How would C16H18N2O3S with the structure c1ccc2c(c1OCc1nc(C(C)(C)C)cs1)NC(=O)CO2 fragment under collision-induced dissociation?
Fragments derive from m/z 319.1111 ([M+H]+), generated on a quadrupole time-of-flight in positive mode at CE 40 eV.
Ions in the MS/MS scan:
strong (>30%): 140.054 [C7H10NS+] 155.077 [C8H13NS+]
medium (5-30%): 154.069 [C8H12NS+]
weak (<5%): 99.027 113.043
CCS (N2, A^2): 171.0
